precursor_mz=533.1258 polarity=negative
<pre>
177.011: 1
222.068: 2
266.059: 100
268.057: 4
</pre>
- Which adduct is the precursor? [2M-H]-
- Determine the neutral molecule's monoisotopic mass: 267.0662
- Which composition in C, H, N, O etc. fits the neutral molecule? C13H14ClNO3
- Fragment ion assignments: 266.059 C13H13ClNO3-
- Tentative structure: Clc1ccccc1C1CC1C(=O)N(C)CC(=O)O
- Exam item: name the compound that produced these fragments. 2-{1-[2-(2-chlorophenyl)cyclopropyl]-N-methylformamido}acetic acid
- MS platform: Bruker timsTOF Pro 2
- Energy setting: stepped 20/40/60 eV
- CCS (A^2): 215.3
